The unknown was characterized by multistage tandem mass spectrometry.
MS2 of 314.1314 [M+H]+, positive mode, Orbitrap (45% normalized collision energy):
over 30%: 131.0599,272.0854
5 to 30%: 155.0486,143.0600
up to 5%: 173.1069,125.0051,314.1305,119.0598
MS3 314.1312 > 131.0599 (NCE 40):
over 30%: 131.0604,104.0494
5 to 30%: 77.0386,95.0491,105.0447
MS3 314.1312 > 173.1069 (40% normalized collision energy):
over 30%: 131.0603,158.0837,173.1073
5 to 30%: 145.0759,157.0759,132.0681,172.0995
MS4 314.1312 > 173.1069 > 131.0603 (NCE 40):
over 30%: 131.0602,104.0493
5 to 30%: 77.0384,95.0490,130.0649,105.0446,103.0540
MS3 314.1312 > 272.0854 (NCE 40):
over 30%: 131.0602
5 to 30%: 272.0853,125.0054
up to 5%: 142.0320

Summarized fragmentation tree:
C17H20N3OS+ -(C9H13NOS)-> C8H7N2+
C17H20N3OS+ -(C6H7NOS)-> C11H13N2+ -(C3H6)-> C8H7N2+
C17H20N3OS+ -(C3H6)-> C14H14N3OS+
Q: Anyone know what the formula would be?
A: C17H19N3OS
Q: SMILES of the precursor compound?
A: Cc1ccc(C(=O)NCc2ccc3c(c2)ncn3C(C)C)s1
Q: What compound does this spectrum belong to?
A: 5-METHYL-N-{[1-(PROPAN-2-YL)-1H-1,3-BENZODIAZOL-5-YL]METHYL}THIOPHENE-2-CARBOXAMIDE
